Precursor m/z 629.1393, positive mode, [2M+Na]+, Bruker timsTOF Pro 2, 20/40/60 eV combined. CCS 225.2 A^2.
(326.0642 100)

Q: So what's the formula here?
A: C15H13NO6
Q: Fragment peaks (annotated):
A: 326.0642 C15H13NNaO6+
